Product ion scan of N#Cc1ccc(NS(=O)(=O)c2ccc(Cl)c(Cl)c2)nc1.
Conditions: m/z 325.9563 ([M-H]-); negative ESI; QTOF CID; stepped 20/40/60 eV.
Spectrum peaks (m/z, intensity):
Product m/z	91.0300	116.0252	118.0406	210.9833	234.9838	261.9946	325.9562
Int.	69	120	243	82	65	716	1000
ion	C5H3N2-	C6H2N3-	C6H4N3-	-	-	-	C12H6Cl2N3O2S-
